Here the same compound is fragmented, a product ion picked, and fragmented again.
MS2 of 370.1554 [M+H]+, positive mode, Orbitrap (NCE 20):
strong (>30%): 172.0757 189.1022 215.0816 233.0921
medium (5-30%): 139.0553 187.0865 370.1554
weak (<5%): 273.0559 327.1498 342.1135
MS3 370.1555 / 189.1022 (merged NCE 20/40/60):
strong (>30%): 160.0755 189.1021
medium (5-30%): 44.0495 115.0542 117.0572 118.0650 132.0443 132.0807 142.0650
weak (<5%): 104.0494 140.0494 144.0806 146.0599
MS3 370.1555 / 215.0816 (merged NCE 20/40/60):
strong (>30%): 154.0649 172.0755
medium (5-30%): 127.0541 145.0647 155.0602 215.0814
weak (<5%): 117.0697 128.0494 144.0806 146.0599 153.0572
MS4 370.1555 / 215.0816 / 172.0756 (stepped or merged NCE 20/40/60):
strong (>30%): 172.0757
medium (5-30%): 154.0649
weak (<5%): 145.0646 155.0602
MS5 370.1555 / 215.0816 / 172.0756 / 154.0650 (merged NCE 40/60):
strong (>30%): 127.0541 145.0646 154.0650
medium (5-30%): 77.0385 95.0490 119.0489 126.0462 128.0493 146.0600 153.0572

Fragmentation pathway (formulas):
C20H21FN3O3+, minus C9H8FNO2 gives C11H13N2O+
C20H21FN3O3+, minus C8H10FNO gives C12H11N2O2+, minus CHNO gives C11H10NO+, minus H2O gives C11H8N+
State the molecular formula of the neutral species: C20H20FN3O3
Structure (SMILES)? COc1cc(F)cc(CNC(=O)N2CCC3(C2)C(=O)Nc2ccccc23)c1
